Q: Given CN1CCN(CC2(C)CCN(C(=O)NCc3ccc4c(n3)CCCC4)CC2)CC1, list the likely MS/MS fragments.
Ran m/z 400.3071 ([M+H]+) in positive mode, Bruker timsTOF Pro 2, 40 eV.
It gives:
112.112 243
146.097 520
189.103 999
212.212 55
Collision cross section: 206.1
